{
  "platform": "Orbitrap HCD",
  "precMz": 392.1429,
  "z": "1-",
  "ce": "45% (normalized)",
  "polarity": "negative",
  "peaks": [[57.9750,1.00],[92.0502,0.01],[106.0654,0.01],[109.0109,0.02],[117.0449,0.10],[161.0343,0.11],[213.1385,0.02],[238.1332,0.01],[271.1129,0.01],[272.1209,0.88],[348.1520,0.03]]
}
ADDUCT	[M-H]-
CANDIDATE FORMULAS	C11H25F2N5O6S (+2.1 ppm), C22H23N3O2S (-2.3 ppm), C16H22F3N3O5 (-2.5 ppm); 62 CHNOPSFCl formulas within 5 ppm
FORMULA	C22H23N3O2S
FRAGMENTS	348.1520 C21H22N3S-; 117.0449 C7H5N2-; 57.9750 CNS-
GROUPS	carboxylic acid; aniline nitrogen; benzene ring
SMILES	Cc1cccc(NC2=NC(=S)N(c3cccc(C(=O)O)c3)C23CCCCC3)c1
